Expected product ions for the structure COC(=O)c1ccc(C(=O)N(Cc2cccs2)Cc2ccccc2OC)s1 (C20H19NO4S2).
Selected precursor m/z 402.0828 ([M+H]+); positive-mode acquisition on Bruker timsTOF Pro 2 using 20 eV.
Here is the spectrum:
mz=91.0542, abundance=50, id=C7H7+
mz=97.0108, abundance=490, id=C5H5S+
mz=99.0066, abundance=24
mz=121.0652, abundance=1000, id=C8H9O+
mz=168.9963, abundance=34, id=C7H5O3S+
mz=198.0230, abundance=27, id=C8H8NO3S+
mz=217.0688, abundance=78, id=C13H13OS+
mz=318.0793, abundance=21, id=C16H16NO4S+
mz=402.0830, abundance=26, id=C20H20NO4S2+
Ion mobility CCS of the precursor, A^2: 191.7
